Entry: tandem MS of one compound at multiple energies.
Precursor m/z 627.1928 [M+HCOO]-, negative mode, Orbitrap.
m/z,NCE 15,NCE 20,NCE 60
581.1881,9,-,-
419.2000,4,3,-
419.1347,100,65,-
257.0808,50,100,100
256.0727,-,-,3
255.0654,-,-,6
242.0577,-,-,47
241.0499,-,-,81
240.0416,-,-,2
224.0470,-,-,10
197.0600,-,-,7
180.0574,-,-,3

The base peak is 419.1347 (C21H23O9-) when the collision energy is low and 257.0808 (C15H13O4-) when it is high.
Q: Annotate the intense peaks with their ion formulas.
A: 419.1347 C21H23O9-; 257.0808 C15H13O4-; 242.0577 C14H10O4-; 241.0499 C14H9O4-
Q: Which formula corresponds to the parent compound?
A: C27H34O14
Q: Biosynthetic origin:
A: Shikimates and Phenylpropanoids; Stilbenoids; Monomeric stilbenes
Q: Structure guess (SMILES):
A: COc1cc(C=Cc2cc(O)cc(OC3OC(CO)C(O)C(O)C3O)c2)ccc1OC1OC(CO)C(O)C(O)C1O
Q: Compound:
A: Gnetifolin K
Q: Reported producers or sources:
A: Gnetum gnemon
